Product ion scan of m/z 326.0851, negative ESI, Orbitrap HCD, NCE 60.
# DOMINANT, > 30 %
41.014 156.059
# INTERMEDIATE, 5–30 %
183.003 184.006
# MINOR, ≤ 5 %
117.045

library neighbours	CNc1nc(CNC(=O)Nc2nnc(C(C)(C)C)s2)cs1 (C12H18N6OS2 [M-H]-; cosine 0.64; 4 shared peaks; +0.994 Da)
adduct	[M+Cl]-
neutral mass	291.1154
formula	C13H17N5OS
smiles	CC(C)(C)c1nsc(NC(=O)NCc2cccnc2)n1
